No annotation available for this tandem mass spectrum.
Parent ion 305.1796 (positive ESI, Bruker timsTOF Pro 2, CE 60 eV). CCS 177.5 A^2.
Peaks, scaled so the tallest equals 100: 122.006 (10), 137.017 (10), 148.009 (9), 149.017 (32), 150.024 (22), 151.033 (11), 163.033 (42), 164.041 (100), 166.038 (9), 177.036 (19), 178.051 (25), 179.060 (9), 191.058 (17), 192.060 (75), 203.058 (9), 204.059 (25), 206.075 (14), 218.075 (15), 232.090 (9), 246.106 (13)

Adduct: [M+H]+
Formula: C16H24N4S
Name: [(1-{6-ethylthieno[2,3-d]pyrimidin-4-yl}piperidin-4-yl)methyl]dimethylamine
Smiles: CCc1cc2c(N3CCC(CN(C)C)CC3)ncnc2s1
